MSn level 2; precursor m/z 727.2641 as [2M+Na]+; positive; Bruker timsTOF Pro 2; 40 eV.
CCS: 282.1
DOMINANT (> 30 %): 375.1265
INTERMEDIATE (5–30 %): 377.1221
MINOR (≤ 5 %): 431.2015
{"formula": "C16H21FN4O2S", "precursor_ion": "C32H42F2N8NaO4S2+"}
